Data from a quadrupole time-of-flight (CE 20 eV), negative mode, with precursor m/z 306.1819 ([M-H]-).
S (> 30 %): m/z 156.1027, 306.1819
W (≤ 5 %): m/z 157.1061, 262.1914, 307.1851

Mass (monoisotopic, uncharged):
307.1896
Which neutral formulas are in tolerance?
C14H27F2N3S (-0.6 ppm), C16H25N3O3 (-1.4 ppm), C9H22FN9O2 (+3.7 ppm), C12H29N5S2 (+8.9 ppm), C14H22FN7 (-9.4 ppm); 14 CHNOPSFCl formulas within 10 ppm
MolecularFormula:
C16H25N3O3
Composition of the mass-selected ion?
C16H24N3O3-
Can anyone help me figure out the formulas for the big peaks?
156.1027 C8H14NO2-
Structure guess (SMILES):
Cc1nn(C)c(C)c1CC(=O)NC1(C(=O)O)CCC(C)CC1
Exam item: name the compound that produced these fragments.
4-methyl-1-[2-(1,3,5-trimethyl-1H-pyrazol-4-yl)acetamido]cyclohexane-1-carboxylic acid
